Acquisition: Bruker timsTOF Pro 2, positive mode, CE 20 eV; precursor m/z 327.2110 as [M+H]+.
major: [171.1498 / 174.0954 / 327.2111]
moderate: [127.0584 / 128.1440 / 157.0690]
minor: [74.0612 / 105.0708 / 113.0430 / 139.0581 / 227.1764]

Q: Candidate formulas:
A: C14H31FN2O3S (-0.7 ppm), C17H30N2O2S (+2.8 ppm), C16H29F3O3 (-9.7 ppm); 24 CHNOPSFCl formulas within 10 ppm
Q: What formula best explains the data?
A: C17H30N2O2S
Q: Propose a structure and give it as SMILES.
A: C1(CCNC(=O)NC2CCOC3(CCSC3)C2)CCCCC1
